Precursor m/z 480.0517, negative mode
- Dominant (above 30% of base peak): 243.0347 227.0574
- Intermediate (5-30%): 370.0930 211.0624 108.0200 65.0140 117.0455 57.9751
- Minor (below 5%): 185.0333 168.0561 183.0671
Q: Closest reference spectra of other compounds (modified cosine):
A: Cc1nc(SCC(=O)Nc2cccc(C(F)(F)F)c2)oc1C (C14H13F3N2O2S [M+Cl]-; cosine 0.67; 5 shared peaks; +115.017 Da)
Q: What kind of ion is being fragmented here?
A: [M+Cl]-
Q: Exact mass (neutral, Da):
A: 445.0820
Q: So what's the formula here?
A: C20H14F3N5O2S
Q: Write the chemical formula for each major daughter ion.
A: 243.0347 C11H7N4OS-, 211.0624 C11H7N4O-, 57.9751 CNS-
Q: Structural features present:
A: amide, thioether, benzene ring, pyrazole, pyrimidine, trifluoromethyl
Q: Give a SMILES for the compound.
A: O=C(CSc1nc2[nH]ncc2c(=O)n1-c1ccccc1)Nc1cccc(C(F)(F)F)c1
Q: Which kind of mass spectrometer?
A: Orbitrap ID-X
Q: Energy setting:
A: 60% (normalized)
